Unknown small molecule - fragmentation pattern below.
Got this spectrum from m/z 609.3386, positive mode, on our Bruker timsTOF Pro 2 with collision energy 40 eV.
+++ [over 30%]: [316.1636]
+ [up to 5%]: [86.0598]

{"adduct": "[2M+Na]+", "formula": "C15H23N3O3", "smiles": "O=C(CCC1CCCCC1)N1CCOCC1c1ncon1"}
